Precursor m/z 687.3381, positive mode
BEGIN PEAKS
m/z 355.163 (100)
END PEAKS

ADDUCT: [2M+Na]+
NEUTRAL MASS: 332.1736
FORMULA: C18H24N2O4
FRAGMENTS: 355.163 C18H24N2NaO4+
INSTRUMENT: Bruker timsTOF Pro 2
COLLISION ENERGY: 20 eV
CCS: 258.5
